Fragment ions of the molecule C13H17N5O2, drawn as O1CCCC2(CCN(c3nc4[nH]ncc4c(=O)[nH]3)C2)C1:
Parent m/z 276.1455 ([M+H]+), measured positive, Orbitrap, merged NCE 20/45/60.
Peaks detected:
#MZ	I %	Annotation
55.0542	4.4	C4H7+
67.0542	3.9	C5H7+
79.0541	6.2	C6H7+
97.0647	2.8	C6H9O+
122.0348	2.6
135.0300	58.5	C5H3N4O+
142.1226	2.6	C8H16NO+
152.0567	2.6	C5H6N5O+
153.0406	9.4
164.0566	39.8	C6H6N5O+
276.1455	100.0	C13H18N5O2+
